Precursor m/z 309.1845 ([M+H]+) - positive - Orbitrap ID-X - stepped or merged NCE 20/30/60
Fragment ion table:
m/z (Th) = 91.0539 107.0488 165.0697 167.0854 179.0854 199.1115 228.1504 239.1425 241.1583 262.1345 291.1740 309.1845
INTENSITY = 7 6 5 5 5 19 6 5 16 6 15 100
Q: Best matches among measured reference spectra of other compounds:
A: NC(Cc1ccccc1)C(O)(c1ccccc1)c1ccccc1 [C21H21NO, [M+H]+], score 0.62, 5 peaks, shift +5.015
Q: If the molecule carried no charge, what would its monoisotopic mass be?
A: 308.1776
Q: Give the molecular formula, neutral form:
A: C21H24O2
Q: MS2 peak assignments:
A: 291.1740 C21H23O+; 241.1583 C17H21O+; 228.1504 C16H20O+; 199.1115 C14H15O+; 91.0539 C7H7+
Q: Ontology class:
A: Lipids and lipid-like molecules > Steroids and steroid derivatives > Estrane steroids
Q: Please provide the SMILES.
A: C1CC2=C3C=CC4(CC)C(CCC4(O)C#C)C3CCC2=CC1=O
Q: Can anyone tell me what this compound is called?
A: Gestrinone
